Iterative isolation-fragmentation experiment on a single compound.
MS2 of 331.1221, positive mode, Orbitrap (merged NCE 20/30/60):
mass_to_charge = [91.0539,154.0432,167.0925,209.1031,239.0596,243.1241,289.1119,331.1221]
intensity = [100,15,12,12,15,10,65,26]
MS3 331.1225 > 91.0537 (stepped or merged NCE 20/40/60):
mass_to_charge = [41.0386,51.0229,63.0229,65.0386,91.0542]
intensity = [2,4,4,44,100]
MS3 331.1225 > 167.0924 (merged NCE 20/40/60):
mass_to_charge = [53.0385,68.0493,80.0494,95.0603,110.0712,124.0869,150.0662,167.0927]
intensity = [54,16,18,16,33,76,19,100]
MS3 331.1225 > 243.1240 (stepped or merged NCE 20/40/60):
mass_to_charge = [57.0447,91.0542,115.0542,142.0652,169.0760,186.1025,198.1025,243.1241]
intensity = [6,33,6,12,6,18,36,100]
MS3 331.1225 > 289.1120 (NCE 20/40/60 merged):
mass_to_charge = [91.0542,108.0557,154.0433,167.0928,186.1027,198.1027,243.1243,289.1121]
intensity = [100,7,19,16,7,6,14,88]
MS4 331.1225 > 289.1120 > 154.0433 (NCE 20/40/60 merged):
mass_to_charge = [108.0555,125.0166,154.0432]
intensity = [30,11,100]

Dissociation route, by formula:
C16H19N4O2S+ -(C9H12N4O2S)-> C7H7+
C16H19N4O2S+ -(C9H8OS)-> C7H11N4O+
C16H19N4O2S+ -(C3H4OS)-> C13H15N4O+
C16H19N4O2S+ -(C2H2O)-> C14H17N4OS+ -(C8H9NO)-> C6H8N3S+
{"adduct": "[M+H]+", "formula": "C16H18N4O2S", "smiles": "CC(=O)Nc1c2c(nn1CC(=O)NCc1ccccc1)CSC2"}
